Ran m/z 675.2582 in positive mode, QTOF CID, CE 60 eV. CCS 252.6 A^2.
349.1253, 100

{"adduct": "[2M+Na]+", "neutral_mass": "326.1354", "formula": "C15H17F3N4O"}
